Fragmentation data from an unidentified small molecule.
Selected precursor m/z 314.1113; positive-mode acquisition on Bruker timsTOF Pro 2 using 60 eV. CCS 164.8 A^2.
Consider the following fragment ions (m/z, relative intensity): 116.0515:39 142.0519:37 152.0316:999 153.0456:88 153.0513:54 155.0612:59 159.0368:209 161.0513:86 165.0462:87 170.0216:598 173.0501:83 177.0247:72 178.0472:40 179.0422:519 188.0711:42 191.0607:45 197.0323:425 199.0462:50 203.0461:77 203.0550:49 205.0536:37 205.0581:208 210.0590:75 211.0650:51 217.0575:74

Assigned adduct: [M+H]+. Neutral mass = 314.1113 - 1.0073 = 313.1040 Da.
Taking C14H14F3N3O2 from the 46 candidates at 10 ppm (+0.7 ppm error, RDBE 8).
Reading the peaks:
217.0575 C12H7F2N2+, loss of C2H8FNO2
199.0462 C9H6F3N2+, loss of C5H9NO2
197.0323 C9H4F3N2+, loss of C5H11NO2
177.0247 C9H3F2N2+, loss of C5H12FNO2
173.0501 C10H6FN2+, loss of C4H9F2NO2
170.0216 C8H3F3N+, loss of C6H12N2O2
161.0513 C9H6FN2+, loss of C5H9F2NO2
142.0519 C9H6N2+, loss of C5H9F3NO2
It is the C14H14F3N3O2 compound drawn as N#Cc1cc(N2CCCC(O)(C(N)=O)C2)ccc1C(F)(F)F.
